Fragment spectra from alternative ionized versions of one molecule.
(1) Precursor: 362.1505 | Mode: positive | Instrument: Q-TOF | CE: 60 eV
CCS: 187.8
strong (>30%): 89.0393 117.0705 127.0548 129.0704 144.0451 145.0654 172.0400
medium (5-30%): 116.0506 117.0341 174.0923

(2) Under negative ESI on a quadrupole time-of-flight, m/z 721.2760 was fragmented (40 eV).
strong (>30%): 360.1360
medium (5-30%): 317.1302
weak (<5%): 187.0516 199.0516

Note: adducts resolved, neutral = 361.1432 from 362.1505 as [M+H]+, 361.1416 from 721.2760 as [2M-H]-.
1. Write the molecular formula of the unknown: C21H19N3O3
2. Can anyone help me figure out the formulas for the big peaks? from the [2M-H]- precursor, 360.1360 C21H18N3O3-, 317.1302 C20H17N2O2-, 199.0516 C11H7N2O2-, 187.0516 C10H7N2O2-
3. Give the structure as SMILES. NC(=O)C1CN(C(=O)c2c[nH]c(=O)c3ccccc23)CC1c1ccccc1
